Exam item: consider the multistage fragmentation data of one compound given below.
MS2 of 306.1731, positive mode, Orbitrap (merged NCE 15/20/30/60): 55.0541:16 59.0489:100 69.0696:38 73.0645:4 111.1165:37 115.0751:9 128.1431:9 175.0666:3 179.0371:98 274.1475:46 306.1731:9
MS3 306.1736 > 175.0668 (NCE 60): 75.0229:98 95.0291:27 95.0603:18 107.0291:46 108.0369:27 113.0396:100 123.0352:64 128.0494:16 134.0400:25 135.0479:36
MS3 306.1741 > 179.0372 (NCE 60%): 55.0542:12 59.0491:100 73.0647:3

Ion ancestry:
C14H28NO4S+ -(C7H15O2)-> C7H13NO2S+
C14H28NO4S+ -(C8H17N)-> C6H11O4S+
Which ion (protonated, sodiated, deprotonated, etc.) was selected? [M+H]+. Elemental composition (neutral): C14H27NO4S. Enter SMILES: COC(=O)C(C)(C)CS(=O)(=O)N1CC(C)CCCC1C. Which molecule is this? methyl 3-[(2,6-dimethylazepan-1-yl)sulfonyl]-2,2-dimethylpropanoate.
